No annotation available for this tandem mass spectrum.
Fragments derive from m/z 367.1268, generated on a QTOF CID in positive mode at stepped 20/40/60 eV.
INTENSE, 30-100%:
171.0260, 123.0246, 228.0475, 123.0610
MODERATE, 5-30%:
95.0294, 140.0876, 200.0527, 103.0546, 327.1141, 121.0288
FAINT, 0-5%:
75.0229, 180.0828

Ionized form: [M+H]+. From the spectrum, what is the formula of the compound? C18H17F3N2O3. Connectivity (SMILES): O=C(CNC(=O)c1ccccc1OC(F)F)NCCc1ccc(F)cc1.
